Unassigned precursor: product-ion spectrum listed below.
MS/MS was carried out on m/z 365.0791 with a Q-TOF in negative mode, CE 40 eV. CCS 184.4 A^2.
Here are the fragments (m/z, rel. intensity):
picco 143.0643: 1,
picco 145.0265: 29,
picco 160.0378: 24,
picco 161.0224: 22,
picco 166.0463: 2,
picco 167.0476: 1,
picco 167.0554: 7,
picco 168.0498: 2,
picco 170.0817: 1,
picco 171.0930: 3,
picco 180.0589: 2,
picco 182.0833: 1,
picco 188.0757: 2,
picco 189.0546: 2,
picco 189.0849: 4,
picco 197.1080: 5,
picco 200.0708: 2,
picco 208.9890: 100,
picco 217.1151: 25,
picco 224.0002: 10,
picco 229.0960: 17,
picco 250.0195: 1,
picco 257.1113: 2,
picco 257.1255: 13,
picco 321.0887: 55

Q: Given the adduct [M-H]-, what is the neutral mass? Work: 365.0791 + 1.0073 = 366.0864 Da.
Elemental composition C14H17F3N2O4S (+0.7 ppm, RDBE 6), picked from 149 formulas within 10 ppm.
Assign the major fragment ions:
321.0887 C13H16F3N2O2S-, loss of carbon dioxide (CO2)
224.0002 C7H5F3NO2S-, loss of C7H11NO2
208.9890 C7H4F3O2S-, loss of C7H12N2O2
145.0265 C7H4F3-, loss of C7H12N2O4S
Structural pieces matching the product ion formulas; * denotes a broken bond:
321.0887 *C(C)N1CCN(S(=O)(=O)c2ccc(C(F)(F)F)cc2)CC1
224.0002 *N(*)S(=O)(=O)c1ccc(C(F)(F)F)cc1
208.9890 *S(=O)(=O)c1ccc(C(F)(F)F)cc1
145.0265 *c1ccc(C(F)(F)F)cc1
This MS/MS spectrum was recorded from CC(C(=O)O)N1CCN(S(=O)(=O)c2ccc(C(F)(F)F)cc2)CC1, which has the formula C14H17F3N2O4S.
